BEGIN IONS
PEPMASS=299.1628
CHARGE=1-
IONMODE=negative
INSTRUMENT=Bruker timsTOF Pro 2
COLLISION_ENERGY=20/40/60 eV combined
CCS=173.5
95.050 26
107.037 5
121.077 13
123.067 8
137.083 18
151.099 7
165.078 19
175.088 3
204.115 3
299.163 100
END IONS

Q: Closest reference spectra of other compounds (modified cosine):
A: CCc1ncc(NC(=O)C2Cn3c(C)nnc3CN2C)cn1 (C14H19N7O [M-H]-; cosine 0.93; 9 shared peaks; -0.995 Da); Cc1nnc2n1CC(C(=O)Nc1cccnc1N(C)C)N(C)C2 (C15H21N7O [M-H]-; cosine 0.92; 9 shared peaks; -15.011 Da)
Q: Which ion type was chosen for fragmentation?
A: [M-H]-
Q: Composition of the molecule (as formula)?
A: C15H20N6O
Q: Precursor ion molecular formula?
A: C15H19N6O-
Q: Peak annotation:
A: 165.078 C7H9N4O-, 137.083 C6H9N4-, 121.077 C7H9N2-
Q: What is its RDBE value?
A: 9
Q: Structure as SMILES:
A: CCc1cnccc1NC(=O)C1Cn2c(C)nnc2CN1C
